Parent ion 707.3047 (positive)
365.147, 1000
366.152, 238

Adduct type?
[2M+Na]+
Formula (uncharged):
C19H22N2O4
Assigned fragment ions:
365.147 C19H22N2NaO4+
Which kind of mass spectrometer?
Bruker timsTOF Pro 2
CE:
60 eV
CCS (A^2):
264.2
